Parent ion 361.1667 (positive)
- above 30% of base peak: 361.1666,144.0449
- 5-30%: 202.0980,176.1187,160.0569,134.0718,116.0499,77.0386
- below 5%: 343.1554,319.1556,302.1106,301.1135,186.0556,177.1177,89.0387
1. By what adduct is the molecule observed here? [M+H]+
2. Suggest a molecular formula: C21H20N4O2
3. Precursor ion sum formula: C21H21N4O2+
4. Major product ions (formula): 176.1187 C10H14N3+, 144.0449 C9H6NO+, 134.0718 C7H8N3+, 116.0499 C8H6N+, 77.0386 C6H5+
5. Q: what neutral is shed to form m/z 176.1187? C11H7NO2
6. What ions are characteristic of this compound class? 77.0386 = phenyl
7. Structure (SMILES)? CCCn1c(NC(=O)c2c(-c3ccccc3)noc2C)nc2ccccc21
8. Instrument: Bruker timsTOF Pro 2
9. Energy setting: 20/40/60 eV combined
10. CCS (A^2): 183.0
